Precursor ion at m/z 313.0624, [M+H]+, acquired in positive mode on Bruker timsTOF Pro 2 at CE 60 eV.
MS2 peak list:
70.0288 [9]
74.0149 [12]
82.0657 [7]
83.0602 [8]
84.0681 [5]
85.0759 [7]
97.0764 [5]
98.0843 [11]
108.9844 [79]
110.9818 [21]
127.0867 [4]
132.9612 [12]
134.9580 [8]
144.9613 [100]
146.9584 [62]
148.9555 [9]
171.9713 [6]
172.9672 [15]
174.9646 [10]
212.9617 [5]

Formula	C13H14Cl2N4O
Smiles	CN1CCN(c2nc(-c3cc(Cl)cc(Cl)c3)no2)CC1
